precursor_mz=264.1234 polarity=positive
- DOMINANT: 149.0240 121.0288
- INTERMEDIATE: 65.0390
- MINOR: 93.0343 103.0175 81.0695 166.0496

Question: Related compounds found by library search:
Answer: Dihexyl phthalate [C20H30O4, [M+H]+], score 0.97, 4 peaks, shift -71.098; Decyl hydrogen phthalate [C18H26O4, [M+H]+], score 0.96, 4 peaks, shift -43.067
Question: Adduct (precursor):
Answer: [M+H]+
Question: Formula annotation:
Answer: C14H17NO4
Question: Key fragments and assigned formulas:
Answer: 149.0240 C8H5O3+; 121.0288 C7H5O2+; 65.0390 C5H5+
Question: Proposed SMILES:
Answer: CC1(CNC(=O)c2ccc(C(=O)O)cc2)CCOC1
Question: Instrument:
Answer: Bruker timsTOF Pro 2
Question: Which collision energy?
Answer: 40 eV
Question: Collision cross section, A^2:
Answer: 161.3
